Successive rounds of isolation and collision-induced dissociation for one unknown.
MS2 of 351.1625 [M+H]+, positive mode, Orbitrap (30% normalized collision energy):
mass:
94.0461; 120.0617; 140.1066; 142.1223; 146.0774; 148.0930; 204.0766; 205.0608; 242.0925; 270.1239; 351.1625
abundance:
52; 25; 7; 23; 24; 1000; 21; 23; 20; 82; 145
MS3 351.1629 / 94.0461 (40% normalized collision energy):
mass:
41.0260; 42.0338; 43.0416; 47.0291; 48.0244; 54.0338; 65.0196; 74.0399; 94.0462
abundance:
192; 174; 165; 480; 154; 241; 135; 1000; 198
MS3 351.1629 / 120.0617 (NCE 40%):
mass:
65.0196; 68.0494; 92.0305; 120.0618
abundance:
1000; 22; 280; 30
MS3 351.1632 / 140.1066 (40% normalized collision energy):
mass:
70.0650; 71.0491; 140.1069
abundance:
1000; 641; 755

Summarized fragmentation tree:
C17H21F2N4O2+, minus C14H15N3O2 gives C3H6F2N+
C17H21F2N4O2+, minus C12H13N3O2 gives C5H8F2N+
FORMULA	C17H20F2N4O2
SMILES	Cc1cc(-c2nc(C(=O)NC3CCN(CC(F)F)CC3)co2)ccn1
NAME	N-[1-(2,2-difluoroethyl)piperidin-4-yl]-2-(2-methylpyridin-4-yl)-1,3-oxazole-4-carboxamide
